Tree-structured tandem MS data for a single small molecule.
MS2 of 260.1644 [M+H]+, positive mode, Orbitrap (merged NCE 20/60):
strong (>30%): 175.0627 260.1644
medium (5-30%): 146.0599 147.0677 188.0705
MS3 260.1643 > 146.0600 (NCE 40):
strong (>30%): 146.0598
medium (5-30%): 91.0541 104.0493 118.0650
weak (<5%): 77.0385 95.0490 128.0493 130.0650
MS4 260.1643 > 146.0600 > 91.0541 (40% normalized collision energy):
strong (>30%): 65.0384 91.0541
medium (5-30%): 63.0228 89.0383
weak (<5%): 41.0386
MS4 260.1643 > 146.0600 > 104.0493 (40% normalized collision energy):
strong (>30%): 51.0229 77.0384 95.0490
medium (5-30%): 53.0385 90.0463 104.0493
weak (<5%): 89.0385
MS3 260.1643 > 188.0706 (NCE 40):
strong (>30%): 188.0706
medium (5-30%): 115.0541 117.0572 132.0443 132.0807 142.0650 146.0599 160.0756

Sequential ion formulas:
C16H22NO2+ -(C7H14O)-> C9H8NO+ -(C2HNO)-> C7H7+
C16H22NO2+ -(C7H14O)-> C9H8NO+ -(C2H2O)-> C7H6N+
C16H22NO2+ -(C5H12)-> C11H10NO2+
FORMULA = C16H21NO2
SMILES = CCCCCCCc1[nH]c2ccccc2c(=O)c1O
NAME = 2-HEPTYL-3-HYDROXY-4-QUINOLONE
MAIN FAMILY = Pseudomonadaceae
